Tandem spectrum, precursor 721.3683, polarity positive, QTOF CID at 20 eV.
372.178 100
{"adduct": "[2M+Na]+", "formula": "C19H27NO5"}
